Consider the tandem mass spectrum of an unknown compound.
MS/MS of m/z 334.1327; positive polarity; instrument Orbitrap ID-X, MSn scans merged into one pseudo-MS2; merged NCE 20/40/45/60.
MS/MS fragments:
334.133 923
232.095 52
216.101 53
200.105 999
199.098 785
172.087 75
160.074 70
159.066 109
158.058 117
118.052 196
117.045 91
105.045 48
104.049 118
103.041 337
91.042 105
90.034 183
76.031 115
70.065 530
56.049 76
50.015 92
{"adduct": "[M+H]+", "formula": "C15H19N5O2S", "groups": "sulfonamide; benzene ring; pyrrolidine", "smiles": "C=CCNc1n[nH]c(-c2cccc(S(=O)(=O)N3CCCC3)c2)n1", "name": "N-(prop-2-en-1-yl)-5-[3-(pyrrolidine-1-sulfonyl)phenyl]-4H-1,2,4-triazol-3-amine"}
